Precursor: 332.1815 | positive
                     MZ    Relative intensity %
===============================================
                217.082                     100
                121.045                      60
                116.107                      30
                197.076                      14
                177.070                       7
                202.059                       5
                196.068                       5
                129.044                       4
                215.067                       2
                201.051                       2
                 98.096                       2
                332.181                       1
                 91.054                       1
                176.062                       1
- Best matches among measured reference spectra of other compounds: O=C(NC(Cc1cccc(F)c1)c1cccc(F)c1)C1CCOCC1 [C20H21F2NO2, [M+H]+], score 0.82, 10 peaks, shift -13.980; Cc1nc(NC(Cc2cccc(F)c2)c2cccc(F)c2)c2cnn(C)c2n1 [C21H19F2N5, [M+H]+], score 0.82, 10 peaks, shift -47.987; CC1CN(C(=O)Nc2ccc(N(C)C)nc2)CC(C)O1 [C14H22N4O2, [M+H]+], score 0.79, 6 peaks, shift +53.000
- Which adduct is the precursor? [M+H]+
- Provide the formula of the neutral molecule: C20H23F2NO
- Top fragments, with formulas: 217.082 C14H11F2+; 197.076 C14H10F+; 177.070 C14H9+; 121.045 C8H6F+; 116.107 C6H14NO+
- Inferred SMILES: CC(OCCN1CCCC1)(c1ccc(F)cc1)c1ccc(F)cc1
- MS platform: Orbitrap ID-X
- CE: stepped or merged NCE 15/20/60
